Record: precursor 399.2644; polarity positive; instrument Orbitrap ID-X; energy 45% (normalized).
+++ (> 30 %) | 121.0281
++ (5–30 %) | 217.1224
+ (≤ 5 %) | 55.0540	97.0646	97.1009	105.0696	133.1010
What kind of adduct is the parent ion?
[M+H]+
Theoretical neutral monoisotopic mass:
398.2569
Candidate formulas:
C24H34N2O3 (+0.5 ppm), C18H35N6O2P (+3.0 ppm), C22H39O4P (-3.7 ppm); 22 CHNOPSFCl formulas within 5 ppm
Composition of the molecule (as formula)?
C24H34N2O3
Label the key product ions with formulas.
217.1224 C14H17O2+; 133.1010 C10H13+; 121.0281 C7H5O2+
What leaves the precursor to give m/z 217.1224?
C10H18N2O
Unsaturation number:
9
2D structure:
O=C(c1ccc(OCC2CCCCC2)cc1)N1CC2(CCNCC2)C2COCC21
